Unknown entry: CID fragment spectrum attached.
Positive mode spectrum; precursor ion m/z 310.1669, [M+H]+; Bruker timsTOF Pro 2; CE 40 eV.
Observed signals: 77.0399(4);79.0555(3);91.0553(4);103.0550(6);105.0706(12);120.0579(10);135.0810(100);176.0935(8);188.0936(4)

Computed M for [M+H]+: 310.1669 - 1.0073 = 309.1596
My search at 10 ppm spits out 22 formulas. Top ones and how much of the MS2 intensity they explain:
C14H20FN5O2 -1.6 ppm, 100%
C17H19N5O +2.1 ppm, 100%
C13H24FNO6 +2.8 ppm, 100%
C16H23NO5 +6.5 ppm, 100%
Both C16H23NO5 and C17H19N5O rationalize the MS/MS pattern to the same extent, and the correct formula is C17H19N5O (+2.1 ppm, RDBE 11).
Major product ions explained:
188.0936 C9H10N5+, loss of C8H10O
176.0935 C8H10N5+, loss of C9H10O
135.0810 C9H11O+, loss of C8H9N5
105.0706 C8H9+, loss of C9H11N5O
103.0550 C8H7+, loss of C9H13N5O
91.0553 C7H7+, loss of C10H13N5O; benzyl/tropylium
77.0399 C6H5+, loss of C11H15N5O; phenyl
Annotation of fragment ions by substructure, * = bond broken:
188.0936 *CNc1ncnc2c1ncn2C1CC1
176.0935 *Nc1ncnc2c1ncn2C1CC1
135.0810 *Cc1ccc(C)c(OC)c1
105.0706 *Cc1ccc(C)c(*)c1
The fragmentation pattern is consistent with COc1cc(CNc2ncnc3c2ncn3C2CC2)ccc1C, formula C17H19N5O.
